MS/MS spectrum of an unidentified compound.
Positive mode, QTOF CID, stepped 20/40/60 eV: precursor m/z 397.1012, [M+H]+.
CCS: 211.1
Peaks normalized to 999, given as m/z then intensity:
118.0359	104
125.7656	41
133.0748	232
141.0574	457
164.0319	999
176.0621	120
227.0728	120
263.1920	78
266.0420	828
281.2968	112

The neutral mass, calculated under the [M+H]+ assumption, is 397.1012 - 1.0073 = 396.0939 Da.
At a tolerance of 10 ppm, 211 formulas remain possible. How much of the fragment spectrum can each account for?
C17H16N8S2 0.0 ppm, 89%
C21H17FN2O3S -1.2 ppm, 93%
C15H18FN6O2PS +1.4 ppm, 93%
C18H15F3N2O5 +1.6 ppm, 93%
Tied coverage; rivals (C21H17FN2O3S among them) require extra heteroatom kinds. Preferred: C18H15F3N2O5, +1.6 ppm, RDBE 11.
Product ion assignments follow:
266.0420 C13H7F3NO2+, loss of C5H9NO3
164.0319 C6H5F3NO+, loss of C12H11NO4
For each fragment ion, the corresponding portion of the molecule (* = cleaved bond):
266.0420 *C(=O)c1ccc(Oc2ccc(C(F)(F)F)cn2)cc1
164.0319 *Oc1ccc(C(F)(F)F)cn1
Hence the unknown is O=C(O)C1CN(C(=O)c2ccc(Oc3ccc(C(F)(F)F)cn3)cc2)CCO1, corresponding to C18H15F3N2O5.
